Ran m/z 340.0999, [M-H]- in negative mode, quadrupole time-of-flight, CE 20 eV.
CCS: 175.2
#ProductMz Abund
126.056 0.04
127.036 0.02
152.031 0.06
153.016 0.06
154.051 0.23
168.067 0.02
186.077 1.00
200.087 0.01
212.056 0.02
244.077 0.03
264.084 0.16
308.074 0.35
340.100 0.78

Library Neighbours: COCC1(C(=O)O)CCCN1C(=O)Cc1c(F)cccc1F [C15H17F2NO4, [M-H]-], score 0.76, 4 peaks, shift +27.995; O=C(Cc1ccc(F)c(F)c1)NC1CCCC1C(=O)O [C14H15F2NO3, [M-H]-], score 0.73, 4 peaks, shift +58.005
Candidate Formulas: C16H17F2NO5 (-0.9 ppm), C8H18F3N3O8 (+7.6 ppm), C13H21ClFNO6 (+8.9 ppm), C17H15F4NO2 (+9.6 ppm); 72 CHNOPSFCl formulas within 10 ppm
Formula: C16H17F2NO5
Neutral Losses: CH4O (methanol) to 308.074
Groups: carboxylic acid; ester; amide; methoxy; benzene ring; aryl fluoride
Smiles: COC(=O)C(NC(=O)Cc1cccc(F)c1F)C1CC(C(=O)O)C1
